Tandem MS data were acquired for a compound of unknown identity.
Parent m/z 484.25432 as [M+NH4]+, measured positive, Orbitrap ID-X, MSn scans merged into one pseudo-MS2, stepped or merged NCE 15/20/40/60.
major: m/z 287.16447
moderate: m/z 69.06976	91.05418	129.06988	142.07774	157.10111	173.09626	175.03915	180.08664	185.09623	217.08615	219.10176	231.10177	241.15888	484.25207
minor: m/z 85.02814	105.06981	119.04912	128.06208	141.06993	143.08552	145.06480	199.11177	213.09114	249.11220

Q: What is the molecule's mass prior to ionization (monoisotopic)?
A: 466.2203
Q: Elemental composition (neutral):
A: C24H34O9
Q: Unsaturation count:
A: 8
Q: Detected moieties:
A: carboxylic acid, alcohol, glycoside, benzene ring, prenyl
Q: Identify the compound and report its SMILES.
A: CC(C)=CCc1cc(OC2OC(CO)C(O)C(O)C2O)cc(CC=C(C)C)c1C(O)C(=O)O
